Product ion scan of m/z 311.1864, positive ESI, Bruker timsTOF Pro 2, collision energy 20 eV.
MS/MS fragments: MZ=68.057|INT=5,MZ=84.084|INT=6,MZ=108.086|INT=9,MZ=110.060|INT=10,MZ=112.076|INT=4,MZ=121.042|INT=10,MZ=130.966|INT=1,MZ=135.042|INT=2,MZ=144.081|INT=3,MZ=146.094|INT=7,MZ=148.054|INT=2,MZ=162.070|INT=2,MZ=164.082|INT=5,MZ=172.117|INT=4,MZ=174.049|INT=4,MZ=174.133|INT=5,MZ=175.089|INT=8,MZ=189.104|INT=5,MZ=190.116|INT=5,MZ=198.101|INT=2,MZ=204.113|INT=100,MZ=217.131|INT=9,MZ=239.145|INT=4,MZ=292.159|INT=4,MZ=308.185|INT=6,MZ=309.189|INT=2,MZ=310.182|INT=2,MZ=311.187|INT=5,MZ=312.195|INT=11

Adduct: [M+H]+
Formula: C18H22N4O
Rdbe: 10
Smiles: C1CC(N(C)c2ccccc2)CCN1C(=O)Nc1ccncc1
